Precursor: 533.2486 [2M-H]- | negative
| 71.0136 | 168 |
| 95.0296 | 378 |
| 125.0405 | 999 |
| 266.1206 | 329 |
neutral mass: 267.1271
formula: C14H18FNO3
fragments: 125.0405 C7H6FO-; 95.0296 C6H4F-; 71.0136 C3H3O2-
groups: carboxylic acid, tertiary amine, benzene ring, morpholine, aryl fluoride
smiles: CC1CN(CCC(=O)O)CC(c2ccc(F)cc2)O1
name: 3-[2-(4-fluorophenyl)-6-methylmorpholin-4-yl]propanoic acid
instrument: Bruker timsTOF Pro 2
collision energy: 60 eV
ccs: 222.2
